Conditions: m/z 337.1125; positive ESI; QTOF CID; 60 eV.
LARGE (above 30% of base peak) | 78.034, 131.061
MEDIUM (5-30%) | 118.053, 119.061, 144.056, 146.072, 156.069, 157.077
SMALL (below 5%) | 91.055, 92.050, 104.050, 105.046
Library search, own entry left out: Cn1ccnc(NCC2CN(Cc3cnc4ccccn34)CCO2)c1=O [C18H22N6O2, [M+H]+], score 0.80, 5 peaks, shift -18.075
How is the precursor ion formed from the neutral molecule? [M+H]+
Possible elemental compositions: C9H16F4N4O5 (-1.4 ppm), C18H16N4OS (+2.2 ppm), C17H21ClN2OS (-3.2 ppm), C12H18ClF5N2O (+7.3 ppm), C15H20N4OS2 (-7.8 ppm); 82 CHNOPSFCl formulas within 10 ppm
Based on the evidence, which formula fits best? C18H16N4OS
Q: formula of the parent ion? C18H17N4OS+
Write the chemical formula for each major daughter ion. 157.077 C10H9N2+; 156.069 C10H8N2+; 131.061 C8H7N2+; 119.061 C7H7N2+; 118.053 C7H6N2+
Peaks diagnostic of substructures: 91.055 = benzyl/tropylium
SMILES: c1(CCc2ccccc2)nnc(SCc2cnc3ccccn23)o1
What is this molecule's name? 2-[({imidazo[1,2-a]pyridin-3-yl}methyl)sulfanyl]-5-(2-phenylethyl)-1,3,4-oxadiazole
